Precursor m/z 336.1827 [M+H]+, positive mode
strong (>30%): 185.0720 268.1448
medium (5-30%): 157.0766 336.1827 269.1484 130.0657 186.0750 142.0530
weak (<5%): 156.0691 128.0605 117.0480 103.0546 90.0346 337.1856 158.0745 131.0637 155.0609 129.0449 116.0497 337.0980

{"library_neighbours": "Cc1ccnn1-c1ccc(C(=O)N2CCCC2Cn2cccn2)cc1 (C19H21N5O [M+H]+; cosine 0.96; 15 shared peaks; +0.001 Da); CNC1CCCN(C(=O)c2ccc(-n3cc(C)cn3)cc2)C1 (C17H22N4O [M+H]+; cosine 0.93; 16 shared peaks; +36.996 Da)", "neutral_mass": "335.1746", "candidate_formulas": "C16H22FN5O2 (-1.0 ppm), C19H21N5O (+2.4 ppm), C11H25F4N5S (-3.7 ppm), C14H27FN3O3P (-5.9 ppm), C14H21F4N5 (+6.3 ppm); 26 CHNOPSFCl formulas within 10 ppm", "formula": "C19H21N5O", "smiles": "Cc1cnn(-c2ccc(C(=O)N3CCCC3Cn3cccn3)cc2)c1", "instrument": "Bruker timsTOF Pro 2", "collision_energy": "stepped 20/40/60 eV", "ccs": "187.2"}
